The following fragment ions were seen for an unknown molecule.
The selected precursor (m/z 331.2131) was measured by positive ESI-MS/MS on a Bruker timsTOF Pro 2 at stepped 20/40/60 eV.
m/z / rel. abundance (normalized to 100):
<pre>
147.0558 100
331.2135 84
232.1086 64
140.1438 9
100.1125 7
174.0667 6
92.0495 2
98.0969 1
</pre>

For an [M+H]+ ion, the uncharged species has mass 331.2131 - 1.0073 = 330.2058 Da.
Mass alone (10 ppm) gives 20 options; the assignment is C18H26N4O2, error +0.7 ppm, RDBE 8.
Key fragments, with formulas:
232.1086 C12H14N3O2+, loss of C6H13N
174.0667 C9H8N3O+, loss of C9H19NO
147.0558 C8H7N2O+, loss of C10H20N2O
140.1438 C9H18N+, loss of C9H9N3O2
100.1125 C6H14N+, loss of C12H13N3O2
Structural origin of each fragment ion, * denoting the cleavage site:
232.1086 *CC(C)NC(=O)Cc1ccc2[nH]c(=O)[nH]c2c1
147.0558 *Cc1ccc2[nH]c(=O)[nH]c2c1
140.1438 *C(C)CN1CCC(C)CC1
100.1125 *N1CCC(C)CC1
Candidate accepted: C1CN(CC(C)NC(=O)Cc2ccc3[nH]c(=O)[nH]c3c2)CCC1C, C18H26N4O2.
